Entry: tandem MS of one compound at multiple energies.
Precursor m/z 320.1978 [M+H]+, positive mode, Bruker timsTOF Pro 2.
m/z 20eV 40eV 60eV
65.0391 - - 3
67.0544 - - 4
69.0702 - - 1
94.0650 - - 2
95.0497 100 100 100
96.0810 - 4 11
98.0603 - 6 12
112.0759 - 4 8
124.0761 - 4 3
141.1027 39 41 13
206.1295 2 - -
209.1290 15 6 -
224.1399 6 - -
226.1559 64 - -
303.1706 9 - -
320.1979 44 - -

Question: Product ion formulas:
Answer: 226.1559 C11H20N3O2+; 209.1290 C11H17N2O2+; 141.1027 C7H13N2O+; 98.0603 C5H8NO+; 96.0810 C6H10N+; 95.0497 C6H7O+
Question: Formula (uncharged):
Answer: C17H25N3O3
Question: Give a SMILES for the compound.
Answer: Cc1ccc(CN(C(=O)CN2CCC(C(N)=O)CC2)C2CC2)o1
